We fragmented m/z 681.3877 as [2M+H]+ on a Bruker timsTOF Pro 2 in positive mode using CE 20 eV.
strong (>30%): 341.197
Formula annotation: C19H24N4O2. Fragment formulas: 341.197 C19H25N4O2+.
